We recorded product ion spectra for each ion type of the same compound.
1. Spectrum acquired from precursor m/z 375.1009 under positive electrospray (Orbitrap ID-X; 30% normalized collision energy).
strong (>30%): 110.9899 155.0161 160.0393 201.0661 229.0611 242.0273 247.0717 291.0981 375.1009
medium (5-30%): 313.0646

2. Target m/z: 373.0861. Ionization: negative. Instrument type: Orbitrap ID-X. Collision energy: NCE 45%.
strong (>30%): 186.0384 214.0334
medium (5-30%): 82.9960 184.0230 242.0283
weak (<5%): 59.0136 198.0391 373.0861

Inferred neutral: 374.0936 from 375.1009 as [M+H]+, 374.0934 from 373.0861 as [M-H]-
Best-fit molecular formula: C18H18N2O5S. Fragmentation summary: from the [M-H]- precursor, 242.0283 C13H8NO2S-; 214.0334 C12H8NOS-; 82.9960 C4H3S-; 59.0136 C2H3O2-. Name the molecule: 4-hydroxy-1-[2-(2-hydroxyethoxy)ethyl]-2-pyridin-2-yl-3-(thiophene-2-carbonyl)-2H-pyrrol-5-one. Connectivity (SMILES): O=C(C1=C(O)C(=O)N(CCOCCO)C1c1ccccn1)c1cccs1.
